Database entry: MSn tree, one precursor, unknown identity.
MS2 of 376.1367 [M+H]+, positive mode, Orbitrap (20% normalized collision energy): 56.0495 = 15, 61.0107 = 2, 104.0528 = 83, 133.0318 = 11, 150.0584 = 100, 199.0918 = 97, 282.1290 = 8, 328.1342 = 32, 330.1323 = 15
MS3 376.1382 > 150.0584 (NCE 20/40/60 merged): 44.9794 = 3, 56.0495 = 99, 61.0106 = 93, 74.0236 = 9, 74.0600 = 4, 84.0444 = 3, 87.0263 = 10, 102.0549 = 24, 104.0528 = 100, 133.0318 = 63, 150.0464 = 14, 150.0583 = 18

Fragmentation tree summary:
C20H23FNO3S+ -(C15H11FO)-> C5H12NO2S+
Elemental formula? C20H22FNO3S
Structure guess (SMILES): c1cccc(-c2ccc(C(C)C(=O)NC(CCSC)C(=O)O)cc2F)c1
Annotated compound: Flurbiprofen L-methionine
